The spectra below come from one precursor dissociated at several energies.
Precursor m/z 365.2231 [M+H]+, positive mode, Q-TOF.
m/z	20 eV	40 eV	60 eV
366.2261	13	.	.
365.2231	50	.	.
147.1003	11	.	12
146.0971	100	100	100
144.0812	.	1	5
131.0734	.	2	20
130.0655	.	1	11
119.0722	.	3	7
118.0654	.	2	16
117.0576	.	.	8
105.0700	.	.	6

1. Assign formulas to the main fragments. 146.0971 C10H12N+; 131.0734 C9H9N+; 130.0655 C9H8N+; 118.0654 C8H8N+
2. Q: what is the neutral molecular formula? C23H28N2O2
3. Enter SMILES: CC(C(=O)NCC1(c2ccccc2)CCOCC1)N1CCc2ccccc21
4. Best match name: 2-(2,3-dihydro-1H-indol-1-yl)-N-[(4-phenyloxan-4-yl)methyl]propanamide
